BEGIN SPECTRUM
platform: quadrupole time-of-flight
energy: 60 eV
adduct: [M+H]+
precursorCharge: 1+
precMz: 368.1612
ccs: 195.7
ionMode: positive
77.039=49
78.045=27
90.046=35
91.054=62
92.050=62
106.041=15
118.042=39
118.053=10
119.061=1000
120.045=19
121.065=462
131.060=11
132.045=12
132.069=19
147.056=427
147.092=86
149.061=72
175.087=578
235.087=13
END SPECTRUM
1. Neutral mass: 367.1532
2. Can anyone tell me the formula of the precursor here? C20H22N3O4+
3. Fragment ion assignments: 175.087 C10H11N2O+; 149.061 C9H9O2+; 147.092 C9H11N2+; 147.056 C8H7N2O+; 121.065 C8H9O+; 119.061 C7H7N2+; 91.054 C7H7+; 77.039 C6H5+
4. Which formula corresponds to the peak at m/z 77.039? C6H5+
5. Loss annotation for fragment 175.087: C10H11NO3
6. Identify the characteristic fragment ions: 91.054 = benzyl/tropylium, 77.039 = phenyl
7. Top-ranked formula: C20H21N3O4
8. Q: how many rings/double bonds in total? 12
9. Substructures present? ester; amide; methoxy; benzene ring; imidazole
10. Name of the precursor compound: methyl 4-{[2-(3-ethyl-2-oxo-2,3-dihydro-1H-1,3-benzodiazol-1-yl)acetamido]methyl}benzoate
11. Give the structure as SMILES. CCn1c(=O)n(CC(=O)NCc2ccc(C(=O)OC)cc2)c2ccccc21
